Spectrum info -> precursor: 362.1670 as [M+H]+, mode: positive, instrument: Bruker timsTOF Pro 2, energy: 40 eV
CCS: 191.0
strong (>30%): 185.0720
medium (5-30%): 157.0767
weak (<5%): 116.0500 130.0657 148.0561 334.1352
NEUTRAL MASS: 361.1590
FRAGMENTS: 185.0720 C11H9N2O+; 116.0500 C8H6N+
FORMULA: C22H20FN3O
SMILES: Cc1ccnn1-c1ccc(C(=O)N2CC3(CCC3)c3c(F)cccc32)cc1
